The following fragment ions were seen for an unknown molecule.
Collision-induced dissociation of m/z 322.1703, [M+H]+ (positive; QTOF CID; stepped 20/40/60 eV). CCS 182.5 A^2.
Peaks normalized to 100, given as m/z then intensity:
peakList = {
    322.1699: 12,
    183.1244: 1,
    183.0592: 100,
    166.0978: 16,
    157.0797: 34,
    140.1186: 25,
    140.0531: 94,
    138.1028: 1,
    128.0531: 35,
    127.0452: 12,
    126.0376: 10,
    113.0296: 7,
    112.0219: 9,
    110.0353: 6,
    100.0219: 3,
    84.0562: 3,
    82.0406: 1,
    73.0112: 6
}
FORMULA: C15H23N5OS
SMILES: Cc1csc(C(C)CNC(=O)Nc2cnn(CC(C)C)c2)n1
NAME: 1-[2-(4-methyl-1,3-thiazol-2-yl)propyl]-3-[1-(2-methylpropyl)-1H-pyrazol-4-yl]urea
